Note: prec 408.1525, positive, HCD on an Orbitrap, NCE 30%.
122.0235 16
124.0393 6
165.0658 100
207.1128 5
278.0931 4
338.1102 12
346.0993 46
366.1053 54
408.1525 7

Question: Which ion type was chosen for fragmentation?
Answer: [M+H]+
Question: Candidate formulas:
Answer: C19H31Cl2NO2S (-0.1 ppm), C20H20F3N3O3 (-1.1 ppm), C14H26Cl2F3N5O (-3.5 ppm); 75 CHNOPSFCl formulas within 5 ppm
Question: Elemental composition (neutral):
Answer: C20H20F3N3O3
Question: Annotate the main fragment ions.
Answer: 346.0993 C17H14F2N3O3+, 165.0658 C8H9N2O2+, 122.0235 C6H4NO2+
Question: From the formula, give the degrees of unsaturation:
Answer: 11
Question: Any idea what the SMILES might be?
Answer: CC(C)Oc1cncc(C(=O)N2CCNC(=O)C2c2ccc(C(F)(F)F)cc2)c1
